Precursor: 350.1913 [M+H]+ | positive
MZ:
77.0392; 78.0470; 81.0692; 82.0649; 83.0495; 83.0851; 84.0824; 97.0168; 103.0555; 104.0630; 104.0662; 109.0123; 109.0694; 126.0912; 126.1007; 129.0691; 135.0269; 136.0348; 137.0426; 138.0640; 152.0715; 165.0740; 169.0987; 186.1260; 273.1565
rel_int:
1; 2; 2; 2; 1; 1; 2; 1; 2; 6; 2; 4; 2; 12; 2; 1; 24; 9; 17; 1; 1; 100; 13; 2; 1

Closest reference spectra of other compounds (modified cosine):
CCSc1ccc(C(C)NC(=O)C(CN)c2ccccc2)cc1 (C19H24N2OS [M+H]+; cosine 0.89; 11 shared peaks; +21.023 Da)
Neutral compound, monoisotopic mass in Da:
349.1824
Which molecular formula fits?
C18H27N3O2S
Key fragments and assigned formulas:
169.0987 C8H13N2O2+, 165.0740 C10H13S+, 137.0426 C8H9S+, 135.0269 C8H7S+, 126.0912 C7H12NO+
Double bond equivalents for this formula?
7
Functional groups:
amide, urea, thioether, benzene ring, piperidine
Top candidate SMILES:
CCSc1ccc(C(C)NC(=O)N2CCC(CC(N)=O)CC2)cc1
Known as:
4-(carbamoylmethyl)-N-{1-[4-(ethylsulfanyl)phenyl]ethyl}piperidine-1-carboxamide
Which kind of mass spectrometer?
Bruker timsTOF Pro 2
Which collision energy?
stepped 20/40/60 eV
CCS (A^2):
268.6
